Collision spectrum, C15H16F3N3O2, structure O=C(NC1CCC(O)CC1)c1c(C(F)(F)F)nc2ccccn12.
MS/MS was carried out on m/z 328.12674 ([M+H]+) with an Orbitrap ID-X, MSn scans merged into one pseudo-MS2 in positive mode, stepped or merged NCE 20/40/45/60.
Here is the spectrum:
**dominant [> 30 %]** 187.04766 [C8H6F3N2+] 167.04142 [C8H5F2N2+] 328.12670 [C15H17F3N3O2+]
**intermediate [5–30 %]** 90.03375 163.05017 230.05359 [C9H7F3N3O+] 185.05199 121.03956 170.03484 [C9H4N3O+] 140.03054 78.03376 [C5H4N+] 103.02900
